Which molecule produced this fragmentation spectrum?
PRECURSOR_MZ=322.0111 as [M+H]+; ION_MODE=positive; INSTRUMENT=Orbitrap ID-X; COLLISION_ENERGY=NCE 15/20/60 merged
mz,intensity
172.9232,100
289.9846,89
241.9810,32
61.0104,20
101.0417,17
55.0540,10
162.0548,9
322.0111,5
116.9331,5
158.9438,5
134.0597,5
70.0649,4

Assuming [M+H]+, subtracting the adduct gives 322.0111 - 1.0073 = 321.0038 Da for the neutral.
Allowing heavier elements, C11H16BrNO3S fits at +1.2 ppm (RDBE 4).
Breaking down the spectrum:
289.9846 C10H13BrNO2S+, loss of methanol (CH4O)
241.9810 C9H9BrNO2+, loss of C2H8OS
172.9232 C5H2BrO2+, loss of C6H15NOS
162.0548 C9H8NO2+, loss of C2H9BrOS
134.0597 C8H8NO+, loss of C3H9BrO2S
116.9331 C3H2Br+, loss of C8H15NO3S
101.0417 C5H9S+, loss of C6H8BrNO3
61.0104 C2H5S+, loss of C9H12BrNO3
55.0540 C4H7+, loss of C7H10BrNO3S
Which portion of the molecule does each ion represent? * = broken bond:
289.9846 *C(CCSC)CNC(=O)c1ccc(Br)o1
241.9810 *CCC(*)CNC(=O)c1ccc(Br)o1
172.9232 *C(=O)c1ccc(Br)o1
101.0417 *CC(*)CCSC
This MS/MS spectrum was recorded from COC(CCSC)CNC(=O)c1ccc(Br)o1, which has the formula C11H16BrNO3S.
Without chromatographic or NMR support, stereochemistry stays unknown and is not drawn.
